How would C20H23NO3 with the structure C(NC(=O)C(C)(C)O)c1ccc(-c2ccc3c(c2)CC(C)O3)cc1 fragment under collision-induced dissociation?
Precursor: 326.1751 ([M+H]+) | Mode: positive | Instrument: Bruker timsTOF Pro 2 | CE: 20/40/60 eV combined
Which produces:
S (above 30% of base peak): 223.112 [C16H15O+]
M (5-30%): 165.070 [C13H9+],167.085 [C13H11+]
W (below 5%): 152.062 [C12H8+],179.085 [C14H11+],180.093 [C14H12+],195.081 [C14H11O+],208.088 [C15H12O+]
CCS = 190.3
